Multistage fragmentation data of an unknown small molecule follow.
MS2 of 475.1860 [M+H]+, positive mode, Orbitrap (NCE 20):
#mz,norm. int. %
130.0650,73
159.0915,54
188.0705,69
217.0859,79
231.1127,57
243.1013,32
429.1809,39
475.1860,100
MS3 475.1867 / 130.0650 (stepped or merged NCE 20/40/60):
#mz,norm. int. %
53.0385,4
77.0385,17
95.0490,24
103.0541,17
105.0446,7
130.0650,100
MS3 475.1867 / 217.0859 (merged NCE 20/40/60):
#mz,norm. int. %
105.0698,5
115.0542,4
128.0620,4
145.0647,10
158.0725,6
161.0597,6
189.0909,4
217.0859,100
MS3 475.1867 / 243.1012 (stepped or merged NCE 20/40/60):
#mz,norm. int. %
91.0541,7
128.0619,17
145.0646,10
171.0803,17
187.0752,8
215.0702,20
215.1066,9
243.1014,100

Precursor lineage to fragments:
C27H27N2O6+, minus C18H19NO6 gives C9H8N+
C27H27N2O6+, minus C14H14N2O3 gives C13H13O3+
C27H27N2O6+, minus C12H12N2O3 gives C15H15O3+
Q: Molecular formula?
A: C27H26N2O6
Q: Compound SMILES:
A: Cc1cc(OC(C)C(=O)NC(Cc2c[nH]c3ccccc23)C(=O)O)c2c3c(c(=O)oc2c1)CCC3
Q: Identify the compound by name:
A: EiM07-17202
